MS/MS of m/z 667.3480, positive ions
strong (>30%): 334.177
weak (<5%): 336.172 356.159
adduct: [2M+H]+
formula: C17H23N3O4
fragments: 334.177 C17H24N3O4+
rdbe: 8
instrument: Bruker timsTOF Pro 2
collision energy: 40 eV
ccs: 247.5
